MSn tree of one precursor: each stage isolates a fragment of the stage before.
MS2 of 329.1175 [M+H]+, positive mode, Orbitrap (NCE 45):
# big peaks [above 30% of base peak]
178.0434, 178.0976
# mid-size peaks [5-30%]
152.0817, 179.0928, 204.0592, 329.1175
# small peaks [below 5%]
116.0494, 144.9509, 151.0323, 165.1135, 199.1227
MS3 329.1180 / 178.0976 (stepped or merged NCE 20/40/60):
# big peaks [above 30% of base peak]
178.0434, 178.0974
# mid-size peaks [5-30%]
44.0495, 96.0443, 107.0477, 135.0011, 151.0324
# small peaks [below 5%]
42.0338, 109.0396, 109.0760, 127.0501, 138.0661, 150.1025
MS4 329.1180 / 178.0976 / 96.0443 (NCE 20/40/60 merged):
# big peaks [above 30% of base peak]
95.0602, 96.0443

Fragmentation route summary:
C15H17N6OS+, minus C6H5N3S gives C9H12N3O+
{"formula": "C15H16N6OS", "smiles": "COc1ccnc(N2CCN(c3ncnc4ccsc34)CC2)n1"}
